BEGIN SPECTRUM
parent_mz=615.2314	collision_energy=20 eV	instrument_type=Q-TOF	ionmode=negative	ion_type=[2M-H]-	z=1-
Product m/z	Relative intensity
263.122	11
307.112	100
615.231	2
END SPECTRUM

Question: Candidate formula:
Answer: C15H20N2O3S
Question: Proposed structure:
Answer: O=C(O)c1csc(CNC(=O)C2CC2C2CCCCC2)n1
